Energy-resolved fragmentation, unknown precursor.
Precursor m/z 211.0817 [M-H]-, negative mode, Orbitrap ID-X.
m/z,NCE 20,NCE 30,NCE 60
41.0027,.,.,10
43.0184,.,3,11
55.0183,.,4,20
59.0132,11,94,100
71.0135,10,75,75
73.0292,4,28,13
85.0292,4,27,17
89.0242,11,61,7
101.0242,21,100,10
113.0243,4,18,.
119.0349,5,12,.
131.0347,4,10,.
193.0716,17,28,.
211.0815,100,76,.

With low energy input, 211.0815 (C7H15O7-) is the prominent product ion; with high energy input, 59.0132 (C2H3O2-) is.
fragments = 193.0716 C7H13O6-; 131.0347 C5H7O4-; 119.0349 C4H7O4-; 113.0243 C5H5O3-; 101.0242 C4H5O3-; 89.0242 C3H5O3-; 85.0292 C4H5O2-; 73.0292 C3H5O2-
formula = C7H16O7
np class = Carbohydrates; Saccharides
smiles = OCC(O)C(O)C(O)C(O)C(O)CO
name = Perseitol
reported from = Scurrula fusca
